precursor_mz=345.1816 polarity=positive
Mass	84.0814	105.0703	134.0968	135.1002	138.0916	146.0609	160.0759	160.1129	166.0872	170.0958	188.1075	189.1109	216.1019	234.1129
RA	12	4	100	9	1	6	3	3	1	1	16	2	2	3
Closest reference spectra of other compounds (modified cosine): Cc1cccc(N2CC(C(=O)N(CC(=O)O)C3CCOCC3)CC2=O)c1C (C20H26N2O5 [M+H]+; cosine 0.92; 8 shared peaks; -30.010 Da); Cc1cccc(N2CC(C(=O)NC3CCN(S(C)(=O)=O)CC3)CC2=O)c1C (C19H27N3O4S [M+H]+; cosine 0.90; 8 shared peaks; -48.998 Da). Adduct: [M+H]+. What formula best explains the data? C19H24N2O4. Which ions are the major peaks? 188.1075 C12H14NO+, 146.0609 C9H8NO+, 134.0968 C9H12N+, 105.0703 C8H9+, 84.0814 C5H10N+. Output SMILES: Cc1cccc(N2CC(C(=O)NC3(C(=O)O)CCCC3)CC2=O)c1C. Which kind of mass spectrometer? Bruker timsTOF Pro 2. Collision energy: 40 eV. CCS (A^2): 185.3.
